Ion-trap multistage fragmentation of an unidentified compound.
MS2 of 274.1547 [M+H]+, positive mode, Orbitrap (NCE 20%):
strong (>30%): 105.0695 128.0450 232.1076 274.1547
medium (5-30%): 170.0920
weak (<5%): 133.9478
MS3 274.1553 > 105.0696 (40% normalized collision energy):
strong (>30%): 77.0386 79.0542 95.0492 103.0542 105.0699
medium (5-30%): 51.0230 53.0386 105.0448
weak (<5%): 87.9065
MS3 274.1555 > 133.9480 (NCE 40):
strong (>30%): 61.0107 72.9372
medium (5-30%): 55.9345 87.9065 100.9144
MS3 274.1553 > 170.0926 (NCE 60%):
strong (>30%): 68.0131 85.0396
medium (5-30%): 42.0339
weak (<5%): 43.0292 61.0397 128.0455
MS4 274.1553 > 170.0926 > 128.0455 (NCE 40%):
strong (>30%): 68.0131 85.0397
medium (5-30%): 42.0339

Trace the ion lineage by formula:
C15H20N3O2+ -(C7H11N3O2)-> C8H9+
C15H20N3O2+ -(C8H8)-> C7H12N3O2+ -(C3H6)-> C4H6N3O2+
What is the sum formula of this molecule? C15H19N3O2. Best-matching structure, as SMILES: CC(Nc1cc(=O)n(C(C)C)c(=O)[nH]1)c1ccccc1. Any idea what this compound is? Mavacamten.
